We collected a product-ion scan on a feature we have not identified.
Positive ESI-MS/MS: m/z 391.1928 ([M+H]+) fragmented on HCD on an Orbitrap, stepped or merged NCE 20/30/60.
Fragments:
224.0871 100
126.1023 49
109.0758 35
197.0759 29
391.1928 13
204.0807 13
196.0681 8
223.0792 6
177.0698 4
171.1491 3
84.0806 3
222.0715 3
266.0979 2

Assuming [M+H]+, subtracting the adduct gives 391.1928 - 1.0073 = 390.1855 Da for the neutral.
48 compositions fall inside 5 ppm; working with C23H23FN4O (-0.2 ppm; RDBE 14).
Breaking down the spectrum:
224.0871 C15H11FN+, loss of C8H13N3O
223.0792 C15H10FN+, loss of C8H14N3O
204.0807 C15H10N+, loss of C8H14FN3O
126.1023 C6H12N3+, loss of C17H12FNO
109.0758 C6H9N2+, loss of C17H15FN2O
Which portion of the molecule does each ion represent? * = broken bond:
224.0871 *Cc1c(-c2ccccc2)[nH]c2ccc(F)cc12
223.0792 *Cc1c(-c2ccccc2)[nH]c2ccc(F)cc12
204.0807 *Cc1c(-c2ccccc2)[nH]c2ccc(*)cc12
126.1023 *NCCc1cnn(C)c1
Assigned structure N(CCc1cnn(C)c1)C(=O)CCc1c(-c2ccccc2)[nH]c2ccc(F)cc12; molecular formula C23H23FN4O.
